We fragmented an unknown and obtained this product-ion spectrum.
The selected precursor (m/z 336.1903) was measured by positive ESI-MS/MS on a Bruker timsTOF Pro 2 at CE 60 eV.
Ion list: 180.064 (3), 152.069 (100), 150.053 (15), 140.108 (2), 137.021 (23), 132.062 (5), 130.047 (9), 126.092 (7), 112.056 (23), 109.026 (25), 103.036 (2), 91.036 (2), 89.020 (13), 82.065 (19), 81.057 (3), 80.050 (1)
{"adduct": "[M+H]+", "precursor_ion": "C15H25F3N3O2+", "fragments": "152.069 C6H9F3N+; 137.021 C5H4F3O+; 112.056 C6H7FN+; 109.026 C4H4F3+; 82.065 C5H8N+", "formula": "C15H24F3N3O2", "smiles": "CNC(=O)CC1CCN(C(=O)C2CN(C)CC2C(F)(F)F)CC1", "name": "N-methyl-2-{1-[(3S,4S)-1-methyl-4-(trifluoromethyl)pyrrolidine-3-carbonyl]piperidin-4-yl}acetamide"}
